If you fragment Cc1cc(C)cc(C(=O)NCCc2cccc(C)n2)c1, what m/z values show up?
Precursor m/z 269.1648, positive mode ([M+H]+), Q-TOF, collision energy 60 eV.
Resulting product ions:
mz,intensity,formula
65.0386,7,
77.0386,90,C6H5+
79.0543,73,
92.0497,34,C6H6N+
103.0544,52,C8H7+
105.0701,100,C8H9+
120.0812,70,C8H10N+
133.0648,9,C9H9O+
CCS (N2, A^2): 168.2
